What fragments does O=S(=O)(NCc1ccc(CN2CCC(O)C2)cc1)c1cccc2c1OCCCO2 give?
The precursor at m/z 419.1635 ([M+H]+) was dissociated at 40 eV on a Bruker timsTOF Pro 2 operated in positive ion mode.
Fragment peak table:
# >30%
91.055 [C7H7+]	118.066 [C8H8N+]	119.073 [C8H9N+]	197.027 [C9H9O3S+]
# 5-30%
105.071 [C8H9+]	134.061	332.096 [C17H18NO4S+]
# <5%
168.996 [C7H5O3S+]
